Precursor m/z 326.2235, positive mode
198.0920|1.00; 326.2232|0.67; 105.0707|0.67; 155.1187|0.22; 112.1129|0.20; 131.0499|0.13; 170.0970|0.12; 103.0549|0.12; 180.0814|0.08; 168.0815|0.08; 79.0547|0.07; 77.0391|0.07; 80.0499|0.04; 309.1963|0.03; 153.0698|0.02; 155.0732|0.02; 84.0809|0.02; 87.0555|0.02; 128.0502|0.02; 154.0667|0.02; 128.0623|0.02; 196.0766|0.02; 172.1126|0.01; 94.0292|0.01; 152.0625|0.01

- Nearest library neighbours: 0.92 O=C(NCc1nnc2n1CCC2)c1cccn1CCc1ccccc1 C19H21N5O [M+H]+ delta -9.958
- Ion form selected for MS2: [M+H]+
- Candidate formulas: C20H27N3O (+2.5 ppm), C18H32NO2P (-2.6 ppm), C10H25F2N9O (+3.7 ppm), C14H29F2N3O3 (-4.5 ppm), C17H31N3OS (-7.9 ppm); 16 CHNOPSFCl formulas within 10 ppm
- Chemical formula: C20H27N3O
- What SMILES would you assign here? CC(N)C1CCCN(C(=O)c2cccn2CCc2ccccc2)C1
- MS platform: Bruker timsTOF Pro 2
- Collision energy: 20/40/60 eV combined
- Collision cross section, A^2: 171.5
